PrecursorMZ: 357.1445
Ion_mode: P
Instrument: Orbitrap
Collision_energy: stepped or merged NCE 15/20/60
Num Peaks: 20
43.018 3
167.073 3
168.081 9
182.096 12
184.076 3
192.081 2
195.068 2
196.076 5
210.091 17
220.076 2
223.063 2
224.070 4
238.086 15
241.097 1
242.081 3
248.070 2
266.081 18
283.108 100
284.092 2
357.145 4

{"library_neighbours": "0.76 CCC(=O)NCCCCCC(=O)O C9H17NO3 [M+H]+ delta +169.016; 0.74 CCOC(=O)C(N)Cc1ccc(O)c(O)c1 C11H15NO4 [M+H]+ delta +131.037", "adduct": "[M+H]+", "neutral_mass": "356.1372", "candidate_formulas": "C19H20N2O5 (0.0 ppm), C15H27F2O3PS (-4.0 ppm), C12H18ClFN10 (-4.6 ppm); 39 CHNOPSFCl formulas within 5 ppm", "formula": "C19H20N2O5", "fragments": "283.108 C16H15N2O3+; 266.081 C16H12NO3+; 210.091 C14H12NO+", "smiles": "CCOC(=O)C1=C(N)OC(C)=C(C(C)=O)C12C(=O)N(C)c1ccccc12"}
